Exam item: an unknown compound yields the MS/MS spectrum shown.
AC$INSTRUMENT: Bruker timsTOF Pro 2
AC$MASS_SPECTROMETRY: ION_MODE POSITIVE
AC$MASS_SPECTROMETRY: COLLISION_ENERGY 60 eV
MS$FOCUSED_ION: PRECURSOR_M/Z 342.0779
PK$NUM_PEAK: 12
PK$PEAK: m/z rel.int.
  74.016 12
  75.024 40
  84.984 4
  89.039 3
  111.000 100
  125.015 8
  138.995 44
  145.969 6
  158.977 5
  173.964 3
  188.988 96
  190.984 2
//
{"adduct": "[M+H]+", "formula": "C15H17Cl2N3O2", "smiles": "COc1cc(Cl)c(CNC2CCOC2c2ccn[nH]2)cc1Cl"}
